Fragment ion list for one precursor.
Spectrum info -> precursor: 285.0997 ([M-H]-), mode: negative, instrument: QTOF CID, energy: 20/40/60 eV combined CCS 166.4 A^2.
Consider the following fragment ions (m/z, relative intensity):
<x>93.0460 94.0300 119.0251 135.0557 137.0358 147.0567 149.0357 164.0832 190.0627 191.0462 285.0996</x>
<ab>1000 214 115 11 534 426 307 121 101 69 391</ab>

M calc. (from [M-H]-): 285.0997 + 1.0073 = 286.1070 Da
Accurate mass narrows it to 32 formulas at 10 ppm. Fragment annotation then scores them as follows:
C14H14N4O3 +1.3 ppm, 100%
C11H15FN4O4 -2.6 ppm, 100%
C12H19N2O4P -4.4 ppm, 92%
C8H15N8O2P +5.0 ppm, 98%
Fragment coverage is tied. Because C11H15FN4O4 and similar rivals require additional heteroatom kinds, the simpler C14H14N4O3 is chosen (+1.3 ppm; RDBE 10).
So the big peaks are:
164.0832 C8H10N3O-, loss of C6H3NO2
149.0357 C7H5N2O2-, loss of C7H8N2O
147.0567 C8H7N2O-, loss of C6H6N2O2
137.0358 C6H5N2O2-, loss of C8H8N2O
119.0251 C6H3N2O-, loss of C8H10N2O2
94.0300 C5H4NO-, loss of C9H9N3O2
93.0460 C5H5N2-, loss of C9H8N2O3
Assigned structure O=C(CCNC(=O)c1ccc(O)nc1)Nc1ccncc1; molecular formula C14H14N4O3.
